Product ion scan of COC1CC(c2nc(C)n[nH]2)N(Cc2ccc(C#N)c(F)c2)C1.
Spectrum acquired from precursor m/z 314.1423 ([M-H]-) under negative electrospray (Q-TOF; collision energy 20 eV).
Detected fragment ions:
mz: [120.025, 132.056, 134.072, 149.052, 185.052, 255.105, 282.116, 314.142]
height: [135, 142, 97, 77, 255, 89, 219, 999]
label: ["C7H3FN-", "C7H6N3-", "C7H8N3-", "C8H6FN2-", "C11H6FN2-", "C14H12FN4-", "C15H13FN5-", "C16H17FN5O-"]
